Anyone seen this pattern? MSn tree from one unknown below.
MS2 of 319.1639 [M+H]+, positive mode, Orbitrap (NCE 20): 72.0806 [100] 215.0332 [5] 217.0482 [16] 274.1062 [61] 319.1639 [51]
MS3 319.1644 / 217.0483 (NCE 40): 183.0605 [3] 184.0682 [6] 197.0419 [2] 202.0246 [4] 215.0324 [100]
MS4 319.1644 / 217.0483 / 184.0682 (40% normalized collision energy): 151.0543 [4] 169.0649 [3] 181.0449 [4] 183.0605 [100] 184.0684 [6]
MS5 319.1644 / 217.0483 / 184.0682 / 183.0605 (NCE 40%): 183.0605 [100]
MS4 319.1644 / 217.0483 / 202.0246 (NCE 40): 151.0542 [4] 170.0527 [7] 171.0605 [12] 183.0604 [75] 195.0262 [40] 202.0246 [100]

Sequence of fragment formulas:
C18H24FN2S+, minus C5H14N2 gives C13H10FS+, minus HS gives C13H9F+, minus H gives C13H8F+
C18H24FN2S+, minus C5H14N2 gives C13H10FS+, minus CH3 gives C12H7FS+
1. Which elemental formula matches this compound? C18H23FN2S
2. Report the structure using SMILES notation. CN(C)CCN(C)Cc1ccccc1Sc1ccccc1F
